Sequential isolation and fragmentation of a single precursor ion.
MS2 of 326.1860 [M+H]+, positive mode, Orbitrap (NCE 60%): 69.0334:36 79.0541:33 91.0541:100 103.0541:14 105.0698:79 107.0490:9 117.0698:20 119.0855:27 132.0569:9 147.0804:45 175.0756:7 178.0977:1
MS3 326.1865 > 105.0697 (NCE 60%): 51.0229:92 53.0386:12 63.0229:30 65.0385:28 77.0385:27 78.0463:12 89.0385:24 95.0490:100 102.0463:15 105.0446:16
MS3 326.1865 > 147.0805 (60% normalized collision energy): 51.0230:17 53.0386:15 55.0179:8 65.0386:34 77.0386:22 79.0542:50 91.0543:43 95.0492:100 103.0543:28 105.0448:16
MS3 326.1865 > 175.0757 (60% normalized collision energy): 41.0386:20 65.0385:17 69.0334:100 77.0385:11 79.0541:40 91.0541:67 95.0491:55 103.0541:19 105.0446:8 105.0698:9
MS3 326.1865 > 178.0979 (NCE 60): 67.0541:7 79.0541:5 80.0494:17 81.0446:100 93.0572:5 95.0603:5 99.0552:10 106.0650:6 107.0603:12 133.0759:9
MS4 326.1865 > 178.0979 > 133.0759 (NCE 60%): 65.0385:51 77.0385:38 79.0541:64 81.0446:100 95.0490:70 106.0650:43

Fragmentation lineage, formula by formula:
C19H24N3O2+ -(C11H15N3O2)-> C8H9+
C19H24N3O2+ -(C9H13N3O)-> C10H11O+
C19H24N3O2+ -(C8H13N3)-> C11H11O2+
C19H24N3O2+ -(C10H12O)-> C9H12N3O+ -(CH3NO)-> C8H9N2+
{"formula": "C19H23N3O2", "smiles": "O=C(c1cc(C2CC2)oc1C1CC1)N1CCCC(c2ccn[nH]2)C1"}
